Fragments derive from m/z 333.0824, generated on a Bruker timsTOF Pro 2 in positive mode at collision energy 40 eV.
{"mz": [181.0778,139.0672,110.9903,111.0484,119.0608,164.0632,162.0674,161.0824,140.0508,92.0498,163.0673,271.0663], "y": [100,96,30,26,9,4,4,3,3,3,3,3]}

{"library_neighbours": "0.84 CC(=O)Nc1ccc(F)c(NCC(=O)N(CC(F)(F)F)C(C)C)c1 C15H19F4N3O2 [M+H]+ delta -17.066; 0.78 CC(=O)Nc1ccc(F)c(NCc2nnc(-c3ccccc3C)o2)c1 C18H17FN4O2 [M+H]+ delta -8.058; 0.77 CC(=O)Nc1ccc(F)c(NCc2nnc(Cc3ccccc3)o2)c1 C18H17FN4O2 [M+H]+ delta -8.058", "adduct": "[M+H]+", "formula": "C15H13FN4O2S", "precursor_ion": "C15H14FN4O2S+", "fragments": "181.0778 C9H10FN2O+; 164.0632 C8H7FN3+; 140.0508 C7H7FNO+; 139.0672 C7H8FN2+; 119.0608 C7H7N2+", "smiles": "CC(=O)Nc1ccc(F)c(NCc2noc(-c3ccsc3)n2)c1"}
